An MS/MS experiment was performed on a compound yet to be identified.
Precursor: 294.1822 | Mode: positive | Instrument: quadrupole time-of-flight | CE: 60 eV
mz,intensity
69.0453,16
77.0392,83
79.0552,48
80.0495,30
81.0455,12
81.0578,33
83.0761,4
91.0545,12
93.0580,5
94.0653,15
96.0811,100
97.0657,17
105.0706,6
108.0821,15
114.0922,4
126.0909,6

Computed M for [M+H]+: 294.1822 - 1.0073 = 293.1749
Within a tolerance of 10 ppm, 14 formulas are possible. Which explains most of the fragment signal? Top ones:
C8H23N9OS +1.0 ppm, 74%
C15H23N3O3 +3.3 ppm, 99%
C13H20FN7 -5.1 ppm, 95%
C9H24N7O2P +6.9 ppm, 74%
Since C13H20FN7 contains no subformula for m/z 97.0657, and C15H23N3O3 yields C6H9O+, the latter is preferred.
Note: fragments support C15H23N3O3 best. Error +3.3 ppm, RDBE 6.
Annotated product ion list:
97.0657 C6H9O+, loss of C9H15N3O2
96.0811 C6H10N+, loss of C9H14N2O3
81.0578 C5H7N+, loss of C10H17N2O3
80.0495 C5H6N+, loss of C10H18N2O3
79.0552 C6H7+, loss of C9H17N3O3
77.0392 C6H5+, loss of C9H19N3O3
69.0453 C3H5N2+, loss of C12H19NO3
Annotation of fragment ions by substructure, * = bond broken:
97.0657 *CC1CC(*)C(O)C1
69.0453 *n1ccnc1
Identification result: rac-2-(cyclopropylmethoxy)-N-[(1R,2R)-2-hydroxy-4-[(1H-imidazol-1-yl)methyl]cyclopentyl]acetamide (C15H23N3O3) with SMILES O=C(COCC1CC1)NC1CC(Cn2ccnc2)CC1O.
